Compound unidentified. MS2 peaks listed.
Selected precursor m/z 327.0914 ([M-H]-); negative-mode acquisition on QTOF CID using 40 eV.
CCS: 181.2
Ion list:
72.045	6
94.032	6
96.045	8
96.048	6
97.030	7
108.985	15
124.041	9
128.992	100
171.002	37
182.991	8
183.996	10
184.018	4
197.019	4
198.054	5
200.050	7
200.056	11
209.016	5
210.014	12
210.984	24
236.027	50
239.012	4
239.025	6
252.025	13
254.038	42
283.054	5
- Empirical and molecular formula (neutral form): C15H18ClFN2O3
- Structure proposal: CNC(=O)CC1(O)CCCN(C(=O)c2ccc(Cl)c(F)c2)C1
